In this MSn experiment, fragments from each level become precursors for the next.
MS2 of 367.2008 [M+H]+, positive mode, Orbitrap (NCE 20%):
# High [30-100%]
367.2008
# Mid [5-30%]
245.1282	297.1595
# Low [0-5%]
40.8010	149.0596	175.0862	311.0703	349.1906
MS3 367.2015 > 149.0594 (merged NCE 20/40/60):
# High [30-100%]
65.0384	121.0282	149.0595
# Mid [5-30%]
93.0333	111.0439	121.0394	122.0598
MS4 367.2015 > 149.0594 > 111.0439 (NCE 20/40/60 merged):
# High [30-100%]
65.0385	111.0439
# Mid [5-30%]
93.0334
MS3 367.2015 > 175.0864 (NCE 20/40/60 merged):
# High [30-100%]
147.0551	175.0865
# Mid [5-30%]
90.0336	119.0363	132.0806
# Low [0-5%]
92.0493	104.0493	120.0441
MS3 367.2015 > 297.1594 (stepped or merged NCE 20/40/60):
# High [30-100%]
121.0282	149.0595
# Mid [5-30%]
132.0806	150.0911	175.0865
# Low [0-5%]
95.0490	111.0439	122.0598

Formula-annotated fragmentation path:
C22H27N2O3+ -(C13H18N2O)-> C9H9O2+ -(C3H2)-> C6H7O2+
C22H27N2O3+ -(C12H16O2)-> C10H11N2O+
C22H27N2O3+ -(C4H6O)-> C18H21N2O2+
FORMULA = C22H26N2O3
SMILES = CCOc1ccc(C(=O)Nc2ccc3c(c2)N(C(=O)C(C)C)CCC3)cc1
